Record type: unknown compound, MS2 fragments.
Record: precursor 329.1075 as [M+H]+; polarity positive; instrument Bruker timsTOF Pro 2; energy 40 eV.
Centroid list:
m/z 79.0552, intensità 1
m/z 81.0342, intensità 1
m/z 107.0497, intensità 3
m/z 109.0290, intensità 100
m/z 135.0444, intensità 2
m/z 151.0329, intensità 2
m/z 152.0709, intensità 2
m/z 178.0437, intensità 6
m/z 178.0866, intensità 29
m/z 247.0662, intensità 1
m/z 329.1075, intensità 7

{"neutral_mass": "328.0994", "precursor_ion": "C16H17N4O2S+", "fragments": "178.0866 C10H12NO2+; 178.0437 C8H8N3S+; 109.0290 C6H5O2+", "formula": "C16H16N4O2S", "rdbe": "11", "smiles": "c1cnc2sc(N3CCN(C(=O)c4occc4C)CC3)nc2c1", "name": "1-(3-methylfuran-2-carbonyl)-4-{[1,3]thiazolo[5,4-b]pyridin-2-yl}piperazine"}
